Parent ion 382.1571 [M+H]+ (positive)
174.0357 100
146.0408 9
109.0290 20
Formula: C21H20FN3O3. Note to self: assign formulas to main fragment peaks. 174.0357 C10H5FNO+, 146.0408 C9H5FN+. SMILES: c1(C)occc1C(=O)NC1CCN(C(=O)c2cc(F)cc3cccnc23)CC1. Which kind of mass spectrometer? Bruker timsTOF Pro 2. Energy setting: 40 eV. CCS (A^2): 186.7.
